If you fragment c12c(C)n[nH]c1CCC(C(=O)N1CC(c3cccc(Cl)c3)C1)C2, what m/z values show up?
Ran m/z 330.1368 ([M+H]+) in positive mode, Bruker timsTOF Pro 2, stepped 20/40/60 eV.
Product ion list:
77.0393:0.062
91.0547:0.021
93.0578:0.040
94.0657:0.137
108.0812:0.047
118.0657:0.028
120.0683:0.036
125.0157:0.198
135.0920:1.000
151.0312:0.049
163.0870:0.158
168.0578:0.212
330.1378:0.883
